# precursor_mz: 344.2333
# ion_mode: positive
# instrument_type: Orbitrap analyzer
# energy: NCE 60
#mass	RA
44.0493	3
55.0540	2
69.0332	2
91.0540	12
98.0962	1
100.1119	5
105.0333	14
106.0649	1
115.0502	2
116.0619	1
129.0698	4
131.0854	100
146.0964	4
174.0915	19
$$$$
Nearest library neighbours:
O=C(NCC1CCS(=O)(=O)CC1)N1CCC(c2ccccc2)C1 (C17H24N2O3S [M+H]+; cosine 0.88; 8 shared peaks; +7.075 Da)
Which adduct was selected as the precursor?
[M+H]+
What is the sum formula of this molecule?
C20H29N3O2
Give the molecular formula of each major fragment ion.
174.0915 C11H12NO+; 146.0964 C10H12N+; 131.0854 C10H11+; 100.1119 C6H14N+; 91.0540 C7H7+
Putative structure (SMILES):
CC(NC(=O)N1CCCC1c1ccccc1)C(=O)N1CCCCC1C
